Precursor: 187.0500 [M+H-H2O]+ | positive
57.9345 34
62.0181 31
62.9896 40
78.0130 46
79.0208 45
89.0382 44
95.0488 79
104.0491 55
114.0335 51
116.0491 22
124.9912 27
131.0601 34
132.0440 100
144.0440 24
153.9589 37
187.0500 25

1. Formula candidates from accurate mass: C8H10F2N2S (+0.1 ppm), C10H8N2O3 (-1.0 ppm), C6H12F3O2P (+2.9 ppm); 5 CHNOPSFCl formulas within 5 ppm
2. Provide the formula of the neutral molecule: C10H8N2O3
3. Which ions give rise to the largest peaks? 144.0440 C9H6NO+; 132.0440 C8H6NO+; 131.0601 C8H7N2+; 116.0491 C8H6N+; 114.0335 C8H4N+; 104.0491 C7H6N+; 89.0382 C7H5+
4. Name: 5-oxo-4-phenyl-4,5-dihydro-1H-pyrazole-3-carboxylic acid
5. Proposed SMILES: O=C(O)C1=NNC(=O)C1c1ccccc1
6. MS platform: Orbitrap ID-X
7. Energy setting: NCE 20/30/60 merged
